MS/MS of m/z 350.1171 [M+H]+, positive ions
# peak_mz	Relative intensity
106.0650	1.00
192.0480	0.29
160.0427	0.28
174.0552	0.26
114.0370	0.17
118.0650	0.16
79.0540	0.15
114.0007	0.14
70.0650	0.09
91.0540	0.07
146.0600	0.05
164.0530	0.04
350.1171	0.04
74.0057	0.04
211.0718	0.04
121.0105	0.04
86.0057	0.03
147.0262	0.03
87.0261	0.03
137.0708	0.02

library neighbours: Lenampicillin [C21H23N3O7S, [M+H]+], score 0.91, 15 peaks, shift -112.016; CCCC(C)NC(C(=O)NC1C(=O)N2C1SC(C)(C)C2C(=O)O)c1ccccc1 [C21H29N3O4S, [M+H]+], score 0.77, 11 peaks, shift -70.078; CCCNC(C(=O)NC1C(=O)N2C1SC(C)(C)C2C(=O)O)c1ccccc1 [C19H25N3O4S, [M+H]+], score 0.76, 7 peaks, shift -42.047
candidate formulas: C10H18F3N3O7 (+0.4 ppm), C16H19N3O4S (+0.6 ppm), C9H13F6N7O (+3.6 ppm); 47 CHNOPSFCl formulas within 5 ppm
formula: C16H19N3O4S
diagnostic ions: 91.0540 = benzyl/tropylium
class: Lactams / Beta lactams
smiles: CC1(C)SC2C(NC(=O)C(N)c3ccccc3)C(=O)N2C1C(=O)O
name: Ampicillin
reported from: Streptomyces niveus, Streptomyces koyangensis, Streptomyces hygroscopicus, among others
instrument: Orbitrap ID-X
collision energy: stepped or merged NCE 15/20/60
